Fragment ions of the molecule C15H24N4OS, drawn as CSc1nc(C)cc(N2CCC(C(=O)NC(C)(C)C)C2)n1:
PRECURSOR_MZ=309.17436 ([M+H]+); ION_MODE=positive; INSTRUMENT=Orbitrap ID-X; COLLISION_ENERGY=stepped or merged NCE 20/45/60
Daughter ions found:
- abundant [>30%]: 309.17420 [C15H25N4OS+]; 236.08523 [C11H14N3OS+]
- less abundant [5-30%]: 200.11819; 146.07096 [C8H8N3+]; 253.11184 [C11H17N4OS+]; 208.09018 [C10H14N3S+]; 109.03920 [C5H5N2O+]; 218.07460 [C11H12N3S+]; 57.06954 [C4H9+]
- low abundance [<5%]: 173.10724; 160.08665 [C9H10N3+]; 119.08515; 97.07558 [C5H9N2+]; 110.05968 [C6H8NO+]; 188.08177 [C10H10N3O+]
